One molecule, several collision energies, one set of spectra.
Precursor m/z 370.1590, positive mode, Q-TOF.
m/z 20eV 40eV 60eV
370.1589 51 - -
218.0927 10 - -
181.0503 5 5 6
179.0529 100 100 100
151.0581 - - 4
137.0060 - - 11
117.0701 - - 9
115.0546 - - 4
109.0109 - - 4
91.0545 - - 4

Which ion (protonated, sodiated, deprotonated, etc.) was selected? [M+H]+. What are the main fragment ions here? 218.0927 C11H12N3O2+, 179.0529 C10H11OS+, 137.0060 C7H5OS+. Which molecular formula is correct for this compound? C20H23N3O2S. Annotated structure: C1CN(C(=O)c2ccccn2)CCN1C(=O)c1cc2c(s1)CCC(C)C2.
